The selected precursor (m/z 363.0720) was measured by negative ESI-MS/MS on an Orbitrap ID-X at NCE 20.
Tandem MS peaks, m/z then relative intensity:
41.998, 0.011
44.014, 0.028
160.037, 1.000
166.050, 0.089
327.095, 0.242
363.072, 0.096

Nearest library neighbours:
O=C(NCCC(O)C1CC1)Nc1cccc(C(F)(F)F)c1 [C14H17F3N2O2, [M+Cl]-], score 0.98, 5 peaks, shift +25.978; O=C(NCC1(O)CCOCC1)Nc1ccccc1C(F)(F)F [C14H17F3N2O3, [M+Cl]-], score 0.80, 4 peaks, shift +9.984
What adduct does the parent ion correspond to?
[M+Cl]-
exact_mass_neutral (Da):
328.1035
Based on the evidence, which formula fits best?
C15H15F3N2O3
Annotate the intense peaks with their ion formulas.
327.095 C15H14F3N2O3-, 166.050 C8H8NO3-, 160.037 C7H5F3N-
How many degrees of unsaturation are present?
8
Elucidated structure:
c1coc(C(O)CCNC(=O)Nc2ccc(C(F)(F)F)cc2)c1
